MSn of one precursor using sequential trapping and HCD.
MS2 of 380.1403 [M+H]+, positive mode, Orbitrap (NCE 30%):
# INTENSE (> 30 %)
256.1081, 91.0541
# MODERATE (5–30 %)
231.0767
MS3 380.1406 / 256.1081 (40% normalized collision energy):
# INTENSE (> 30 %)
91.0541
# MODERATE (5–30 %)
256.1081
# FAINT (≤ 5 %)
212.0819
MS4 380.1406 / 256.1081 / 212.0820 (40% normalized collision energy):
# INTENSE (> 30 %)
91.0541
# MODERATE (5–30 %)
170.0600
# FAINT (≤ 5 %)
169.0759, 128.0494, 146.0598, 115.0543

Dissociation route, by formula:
C21H19FN3O3+, minus C7H5FO gives C14H14N3O2+, minus C2H4O gives C12H10N3O+
1. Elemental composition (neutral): C21H18FN3O3
2. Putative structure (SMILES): n1cc(OCc2ccccc2)ncc1C(=O)N1CCOc2cccc(F)c2C1
